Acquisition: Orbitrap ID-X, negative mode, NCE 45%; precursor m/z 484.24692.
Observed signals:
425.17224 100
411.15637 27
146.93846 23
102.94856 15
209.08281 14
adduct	[M-H]-
candidate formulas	C23H42ClF2NO3S (0.0 ppm), C16H36FN9O5S (-0.4 ppm), C27H31N7O2 (+0.6 ppm), C18H40ClN7O4S (-1.9 ppm), C21H41F2N3O3S2 (-3.2 ppm); 71 CHNOPSFCl formulas within 5 ppm
formula	C27H31N7O2
rdbe	16
smiles	C=CC(=O)Nc1cc(Nc2nccc(-c3c[nH]c4ccccc34)n2)c(OC)cc1N(C)CCN(C)C
